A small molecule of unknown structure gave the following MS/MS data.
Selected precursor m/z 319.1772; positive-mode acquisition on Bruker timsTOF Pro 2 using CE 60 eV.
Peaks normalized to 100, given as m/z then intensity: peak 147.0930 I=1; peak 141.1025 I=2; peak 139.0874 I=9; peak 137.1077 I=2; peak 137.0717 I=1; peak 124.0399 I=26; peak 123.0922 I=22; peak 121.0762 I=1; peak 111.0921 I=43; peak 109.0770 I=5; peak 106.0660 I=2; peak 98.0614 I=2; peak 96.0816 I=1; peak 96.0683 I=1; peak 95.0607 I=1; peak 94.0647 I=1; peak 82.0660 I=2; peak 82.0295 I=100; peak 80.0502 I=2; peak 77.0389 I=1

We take [M+H]+, so the intact neutral weighs 319.1772 - 1.0073 = 318.1699 Da.
Even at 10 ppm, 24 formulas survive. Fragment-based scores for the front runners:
C13H23FN4O4 -1.3 ppm, 99%
C16H22N4O3 +2.3 ppm, 99%
C14H27N2O4P -2.9 ppm, 99%
C11H23ClN8O +5.0 ppm, 99%
C10H23N8O2P +5.5 ppm, 99%
Result: C16H22N4O3 (+2.3 ppm, RDBE 8). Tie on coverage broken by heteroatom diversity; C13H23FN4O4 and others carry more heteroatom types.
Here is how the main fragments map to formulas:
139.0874 C7H11N2O+, loss of C9H12N2O2
124.0399 C6H6NO2+, loss of C10H17N3O
123.0922 C7H11N2+, loss of C9H12N2O3
111.0921 C6H11N2+, loss of C10H12N2O3
109.0770 C6H9N2+, loss of C10H14N2O3
82.0295 C4H4NO+, loss of C12H19N3O2
Assigned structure Cc1noc(C)c1C(=O)NC1CCOC1c1c(C)nn(C)c1C; molecular formula C16H22N4O3.
